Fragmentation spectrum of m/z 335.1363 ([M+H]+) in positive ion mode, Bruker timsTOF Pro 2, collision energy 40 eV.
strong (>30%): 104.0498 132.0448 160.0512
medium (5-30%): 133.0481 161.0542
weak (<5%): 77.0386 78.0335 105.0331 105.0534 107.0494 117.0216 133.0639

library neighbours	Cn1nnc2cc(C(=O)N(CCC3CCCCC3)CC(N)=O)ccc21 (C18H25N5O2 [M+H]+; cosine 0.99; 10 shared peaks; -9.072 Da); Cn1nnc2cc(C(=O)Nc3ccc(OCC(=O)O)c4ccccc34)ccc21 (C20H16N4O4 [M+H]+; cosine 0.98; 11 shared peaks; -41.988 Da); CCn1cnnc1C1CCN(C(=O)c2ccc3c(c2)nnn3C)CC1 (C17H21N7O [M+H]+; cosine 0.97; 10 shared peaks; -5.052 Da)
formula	C16H14N8O
fragments	160.0512 C8H6N3O+; 132.0448 C8H6NO+; 104.0498 C7H6N+
smiles	Cn1nnc2cc(C(=O)Nc3ccc(Cc4nnn[nH]4)cc3)ccc21
